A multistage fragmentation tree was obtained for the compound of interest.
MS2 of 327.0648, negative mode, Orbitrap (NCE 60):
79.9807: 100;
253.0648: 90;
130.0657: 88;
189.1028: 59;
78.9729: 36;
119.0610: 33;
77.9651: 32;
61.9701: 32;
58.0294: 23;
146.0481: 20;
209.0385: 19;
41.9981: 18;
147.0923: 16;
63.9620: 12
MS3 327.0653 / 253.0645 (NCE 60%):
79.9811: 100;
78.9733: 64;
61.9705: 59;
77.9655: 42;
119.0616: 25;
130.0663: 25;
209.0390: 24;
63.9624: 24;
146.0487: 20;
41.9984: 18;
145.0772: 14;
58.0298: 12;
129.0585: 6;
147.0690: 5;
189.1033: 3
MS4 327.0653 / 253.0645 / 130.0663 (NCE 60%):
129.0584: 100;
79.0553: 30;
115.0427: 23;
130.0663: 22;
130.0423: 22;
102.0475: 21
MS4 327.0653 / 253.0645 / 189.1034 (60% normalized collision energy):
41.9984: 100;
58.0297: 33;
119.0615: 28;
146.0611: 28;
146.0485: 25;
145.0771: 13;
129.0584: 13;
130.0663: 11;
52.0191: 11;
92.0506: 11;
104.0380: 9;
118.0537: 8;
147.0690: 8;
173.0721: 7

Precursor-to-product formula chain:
C13H15N2O6S-, minus C2H2O3 gives C11H13N2O3S-, minus C2H5NO3S gives C9H8N-
Adduct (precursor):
[M-H]-
Elemental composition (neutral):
C13H16N2O6S
Please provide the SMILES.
N1(C(C)=O)CCCc2cc(S(=O)(=O)NOCC(=O)O)ccc21
